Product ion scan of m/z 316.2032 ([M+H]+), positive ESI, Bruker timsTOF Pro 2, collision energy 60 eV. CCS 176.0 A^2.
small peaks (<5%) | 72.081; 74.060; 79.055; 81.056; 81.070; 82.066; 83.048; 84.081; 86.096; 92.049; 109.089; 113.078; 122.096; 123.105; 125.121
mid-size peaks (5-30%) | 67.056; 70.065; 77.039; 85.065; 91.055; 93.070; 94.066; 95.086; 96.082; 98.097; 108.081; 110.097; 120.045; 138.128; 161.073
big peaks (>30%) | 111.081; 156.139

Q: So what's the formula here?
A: C18H25N3O2
Q: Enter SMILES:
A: CCC1(CO)CCCN(Cc2nc3ccccc3c(=O)n2C)C1
